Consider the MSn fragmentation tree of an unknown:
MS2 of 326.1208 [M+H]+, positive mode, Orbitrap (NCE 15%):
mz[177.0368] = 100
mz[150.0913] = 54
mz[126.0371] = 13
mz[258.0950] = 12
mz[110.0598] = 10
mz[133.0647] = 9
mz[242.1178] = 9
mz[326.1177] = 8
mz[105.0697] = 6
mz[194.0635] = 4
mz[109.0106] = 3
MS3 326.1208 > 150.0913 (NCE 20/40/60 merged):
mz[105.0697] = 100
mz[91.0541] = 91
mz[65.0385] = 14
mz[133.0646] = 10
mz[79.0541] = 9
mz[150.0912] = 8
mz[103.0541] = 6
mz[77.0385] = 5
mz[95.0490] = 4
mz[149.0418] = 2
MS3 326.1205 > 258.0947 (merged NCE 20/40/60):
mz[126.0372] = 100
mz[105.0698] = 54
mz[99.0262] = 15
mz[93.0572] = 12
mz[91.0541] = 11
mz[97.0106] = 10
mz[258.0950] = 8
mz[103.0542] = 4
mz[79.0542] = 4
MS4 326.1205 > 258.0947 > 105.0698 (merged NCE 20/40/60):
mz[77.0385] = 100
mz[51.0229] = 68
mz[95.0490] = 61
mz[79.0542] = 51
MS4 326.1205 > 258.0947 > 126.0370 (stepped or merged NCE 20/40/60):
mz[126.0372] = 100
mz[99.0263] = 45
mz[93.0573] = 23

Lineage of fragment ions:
C19H20NO2S+ -(C10H8OS)-> C9H12NO+
C19H20NO2S+ -(C4H4O)-> C15H16NOS+ -(C7H7NOS)-> C8H9+
C19H20NO2S+ -(C4H4O)-> C15H16NOS+ -(C9H8O)-> C6H8NS+
1. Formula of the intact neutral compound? C19H19NO2S
2. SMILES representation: O=C(CCc1ccccc1)NCC(c1ccco1)c1cccs1
3. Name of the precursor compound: N-[2-(furan-2-yl)-2-(thiophen-2-yl)ethyl]-3-phenylpropanamide
